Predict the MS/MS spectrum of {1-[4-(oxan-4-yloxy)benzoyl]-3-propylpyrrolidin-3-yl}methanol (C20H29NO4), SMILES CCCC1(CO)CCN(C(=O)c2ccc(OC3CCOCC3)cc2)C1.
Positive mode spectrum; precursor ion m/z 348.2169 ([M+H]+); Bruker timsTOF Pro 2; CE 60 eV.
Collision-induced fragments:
93.034 (27), 121.029 (100), 126.129 (7), 144.139 (5)
